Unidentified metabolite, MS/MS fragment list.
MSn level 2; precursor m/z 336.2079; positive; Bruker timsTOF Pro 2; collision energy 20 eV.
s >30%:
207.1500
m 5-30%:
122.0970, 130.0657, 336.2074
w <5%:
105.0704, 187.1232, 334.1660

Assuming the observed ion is [M+H]+, M is 336.2079 - 1.0073 = 335.2006 Da.
19 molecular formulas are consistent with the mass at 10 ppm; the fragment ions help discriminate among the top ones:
C18H26FN3O2 -0.8 ppm, 99%
C21H25N3O +2.6 ppm, 99%
C18H29N3OS -7.5 ppm, 99%
Coverage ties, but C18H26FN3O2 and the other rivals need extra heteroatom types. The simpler C21H25N3O is right (+2.6 ppm; RDBE 11).
Taking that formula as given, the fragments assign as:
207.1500 C12H19N2O+, loss of C9H7N
187.1232 C12H15N2+, loss of C9H11NO
130.0657 C9H8N+, loss of C12H18N2O
122.0970 C8H12N+, loss of C13H14N2O
105.0704 C8H9+, loss of C13H17N3O
Answer: C21H25N3O, CCN(CC(=O)NCCc1ccccc1)C(C)c1ccc(C#N)cc1
